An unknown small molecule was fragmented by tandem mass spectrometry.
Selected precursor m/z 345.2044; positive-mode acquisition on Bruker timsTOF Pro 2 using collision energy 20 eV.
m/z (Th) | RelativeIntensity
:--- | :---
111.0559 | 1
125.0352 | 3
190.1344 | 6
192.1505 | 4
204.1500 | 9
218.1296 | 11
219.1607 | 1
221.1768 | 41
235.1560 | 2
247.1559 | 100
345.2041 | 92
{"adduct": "[M+H]+", "neutral_mass": "344.1961", "fragments": "247.1559 C13H19N4O+; 221.1768 C12H21N4+; 218.1296 C12H16N3O+; 204.1500 C12H18N3+; 190.1344 C11H16N3+", "formula": "C17H24N6O2", "smiles": "CC(C)c1n[nH]c(C2CN(C(=O)c3c[nH]c(=O)n3C)CC2C2CC2)n1"}
